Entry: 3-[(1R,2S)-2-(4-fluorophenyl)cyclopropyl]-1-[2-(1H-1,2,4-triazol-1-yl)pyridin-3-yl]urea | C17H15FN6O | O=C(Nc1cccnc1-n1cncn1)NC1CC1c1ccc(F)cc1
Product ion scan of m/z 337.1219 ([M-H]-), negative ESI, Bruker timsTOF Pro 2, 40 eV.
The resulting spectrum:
dominant (above 30% of base peak): 133.0522
intermediate (5-30%): 160.0630 [C7H6N5-],106.0418
